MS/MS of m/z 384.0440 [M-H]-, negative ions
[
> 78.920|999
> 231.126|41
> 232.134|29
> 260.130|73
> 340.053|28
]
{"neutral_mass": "385.0525", "formula": "C16H20BrNO5", "smiles": "N(C(=O)C1OC(C)CC1C)C(C(=O)O)c1ccc(OC)c(Br)c1", "instrument": "Bruker timsTOF Pro 2", "collision_energy": "stepped 20/40/60 eV", "ccs": "185.2"}
